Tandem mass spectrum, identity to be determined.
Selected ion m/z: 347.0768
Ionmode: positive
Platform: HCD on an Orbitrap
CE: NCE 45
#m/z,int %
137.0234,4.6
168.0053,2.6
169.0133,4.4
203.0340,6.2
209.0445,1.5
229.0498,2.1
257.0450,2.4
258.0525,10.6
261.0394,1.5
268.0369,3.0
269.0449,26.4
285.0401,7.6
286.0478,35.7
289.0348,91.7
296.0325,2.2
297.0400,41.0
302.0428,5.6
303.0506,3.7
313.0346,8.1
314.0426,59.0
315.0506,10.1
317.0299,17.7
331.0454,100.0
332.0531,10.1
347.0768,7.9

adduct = [M+H]+
formula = C17H14O8
smiles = COc1c(O)cc2oc(-c3ccc(O)c(O)c3)c(OC)c(=O)c2c1O
name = Axillarin
